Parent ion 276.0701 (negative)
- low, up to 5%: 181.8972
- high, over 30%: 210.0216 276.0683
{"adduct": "[M-H]-", "candidate_formulas": "C14H15NO3S (+0.4 ppm), C14H13ClFN3 (-3.0 ppm), C11H16FNO4S (-3.7 ppm); 15 CHNOPSFCl formulas within 5 ppm", "formula": "C14H15NO3S", "precursor_ion": "C14H14NO3S-", "groups": "amide, sulfonamide, benzene ring", "smiles": "O=C(NS(=O)(=O)c1ccccc1)C1CC2C=CC1C2", "instrument": "Orbitrap ID-X", "collision_energy": "20% (normalized)"}
